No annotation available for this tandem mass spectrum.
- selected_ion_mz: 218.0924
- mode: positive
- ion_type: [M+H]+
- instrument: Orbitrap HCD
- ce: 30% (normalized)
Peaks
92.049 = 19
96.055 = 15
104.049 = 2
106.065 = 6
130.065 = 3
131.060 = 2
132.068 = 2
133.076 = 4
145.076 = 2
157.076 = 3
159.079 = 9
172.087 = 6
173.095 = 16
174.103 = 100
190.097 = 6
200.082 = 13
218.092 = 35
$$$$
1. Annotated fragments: 200.082 C11H10N3O+; 190.097 C10H12N3O+; 174.103 C10H12N3+; 173.095 C10H11N3+; 172.087 C10H10N3+; 159.079 C9H9N3+; 96.055 C4H6N3+; 92.049 C6H6N+
2. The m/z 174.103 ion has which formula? C10H12N3+
3. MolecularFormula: C11H11N3O2
4. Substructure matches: carboxylic acid; aniline nitrogen; benzene ring; pyrazole
5. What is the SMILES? Cn1ccc(Nc2ccc(C(=O)O)cc2)n1
6. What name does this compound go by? 4-[(1-methyl-1H-pyrazol-3-yl)amino]benzoic acid
